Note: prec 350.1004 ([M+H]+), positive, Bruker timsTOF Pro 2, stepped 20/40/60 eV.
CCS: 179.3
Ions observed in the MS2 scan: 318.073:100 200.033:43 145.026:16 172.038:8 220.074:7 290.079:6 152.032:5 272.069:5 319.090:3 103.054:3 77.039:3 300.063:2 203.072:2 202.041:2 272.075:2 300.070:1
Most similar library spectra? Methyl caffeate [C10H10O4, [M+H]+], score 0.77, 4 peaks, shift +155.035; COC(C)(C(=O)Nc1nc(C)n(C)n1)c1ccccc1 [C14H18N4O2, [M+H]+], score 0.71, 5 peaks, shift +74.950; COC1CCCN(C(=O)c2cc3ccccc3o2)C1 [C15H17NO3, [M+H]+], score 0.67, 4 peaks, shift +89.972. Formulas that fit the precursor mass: C18H14F3NO3 (+1.6 ppm), C16H16F5NS (+2.2 ppm), C11H19F4N3OS2 (+7.3 ppm), C17H20NO3PS (+8.5 ppm); 94 CHNOPSFCl formulas within 10 ppm. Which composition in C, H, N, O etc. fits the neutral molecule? C18H14F3NO3. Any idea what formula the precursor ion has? C18H15F3NO3+. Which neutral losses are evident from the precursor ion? CH4O (methanol) to 318.073. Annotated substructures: amide; methoxy; benzene ring; furan; trifluoromethyl. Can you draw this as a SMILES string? COCc1c(C(=O)Nc2ccc(C(F)(F)F)cc2)oc2ccccc12.
